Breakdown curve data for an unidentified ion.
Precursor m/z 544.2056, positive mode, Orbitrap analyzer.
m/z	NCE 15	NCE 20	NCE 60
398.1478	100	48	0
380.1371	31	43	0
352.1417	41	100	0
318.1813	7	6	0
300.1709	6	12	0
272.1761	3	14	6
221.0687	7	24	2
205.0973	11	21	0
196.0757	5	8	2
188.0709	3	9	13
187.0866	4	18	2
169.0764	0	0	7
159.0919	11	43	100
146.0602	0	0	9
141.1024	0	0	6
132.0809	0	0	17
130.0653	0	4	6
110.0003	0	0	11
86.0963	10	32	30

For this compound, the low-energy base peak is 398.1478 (C17H25N3O6P+) and the high-energy base peak is 159.0919 (C10H11N2+).
Which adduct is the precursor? [M+H]+
Which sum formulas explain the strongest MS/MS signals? 398.1478 C17H25N3O6P+; 380.1371 C17H23N3O5P+; 352.1417 C16H23N3O4P+; 300.1709 C17H22N3O2+; 272.1761 C16H22N3O+; 221.0687 C7H14N2O4P+; 205.0973 C11H13N2O2+; 188.0709 C11H10NO2+
What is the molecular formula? C23H34N3O10P
2D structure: CC(C)CC(NP(=O)(O)OC1OC(C)C(O)C(O)C1O)C(=O)NC(Cc1c[nH]c2ccccc12)C(=O)O
Give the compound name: phosphoramidon
